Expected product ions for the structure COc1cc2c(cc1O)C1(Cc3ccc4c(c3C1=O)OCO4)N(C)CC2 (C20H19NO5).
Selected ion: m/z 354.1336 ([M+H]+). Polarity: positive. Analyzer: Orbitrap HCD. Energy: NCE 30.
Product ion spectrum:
354.134   100 [C20H20NO5+]
323.092   76 [C19H15O5+]
295.097   61 [C18H15O4+]
336.123   57 [C20H18NO4+]
311.092   52 [C18H15O5+]
305.081   33 [C19H13O4+]
179.094   29 [C10H13NO2+]
293.081   27 [C18H13O4+]
297.076   26 [C17H13O5+]
306.113   23 [C19H16NO3+]
283.097   20 [C17H15O4+]
321.100   18 [C19H15NO4+]
261.055   17 [C17H9O3+]
279.066   16 [C17H11O4+]
263.071   15 [C17H11O3+]
204.066   13 [C11H10NO3+]
